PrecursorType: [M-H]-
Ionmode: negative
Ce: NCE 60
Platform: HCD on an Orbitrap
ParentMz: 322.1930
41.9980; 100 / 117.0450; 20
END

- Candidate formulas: C12H27ClFN7 (+0.7 ppm), C20H25N3O (+1.6 ppm), C12H29N5O3S (+3.6 ppm), C19H30ClNO (-4.1 ppm); 8 CHNOPSFCl formulas within 5 ppm
- Give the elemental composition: C20H25N3O
- Assign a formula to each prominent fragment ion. 41.9980 CNO-
- Do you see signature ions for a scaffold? 41.9980 = cyanate
- Structure, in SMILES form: C(C(=O)N1CC(N2CC3CCCC3C2)C1)c1c[nH]c2ccccc12
- Which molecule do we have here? 2-(1H-indol-3-yl)-1-(3-{octahydrocyclopenta[c]pyrrol-2-yl}azetidin-1-yl)ethan-1-one
